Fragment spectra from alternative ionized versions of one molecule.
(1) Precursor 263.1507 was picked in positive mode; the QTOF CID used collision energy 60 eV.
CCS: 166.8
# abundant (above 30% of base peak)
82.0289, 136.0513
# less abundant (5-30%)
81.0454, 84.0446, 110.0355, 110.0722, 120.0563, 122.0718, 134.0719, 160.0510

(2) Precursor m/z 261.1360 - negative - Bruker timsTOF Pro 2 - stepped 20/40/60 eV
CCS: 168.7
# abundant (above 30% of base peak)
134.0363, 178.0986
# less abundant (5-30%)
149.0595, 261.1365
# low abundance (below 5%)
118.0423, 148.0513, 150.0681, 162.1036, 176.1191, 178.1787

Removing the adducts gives 262.1434 from 263.1507 as [M+H]+; 262.1433 from 261.1360 as [M-H]-.
Q: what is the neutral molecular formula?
C13H18N4O2
Major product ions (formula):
from the [M-H]- precursor, 178.0986 C9H12N3O-
SMILES:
CCC(CC)c1cc(NC(=O)c2cc(C)no2)[nH]n1
